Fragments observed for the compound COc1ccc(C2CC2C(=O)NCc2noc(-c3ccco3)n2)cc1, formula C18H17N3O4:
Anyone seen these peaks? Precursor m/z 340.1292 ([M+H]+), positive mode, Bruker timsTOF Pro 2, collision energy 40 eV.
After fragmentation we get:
# Tall [>30%]
91.0549, 121.0653, 147.0801
# Medium [5-30%]
93.0694, 95.0135, 117.0687, 135.0785, 163.1124, 175.0744
# Short [<5%]
96.0424, 109.0655, 134.0605, 138.0566, 159.0784, 160.0517
Collision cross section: 178.7
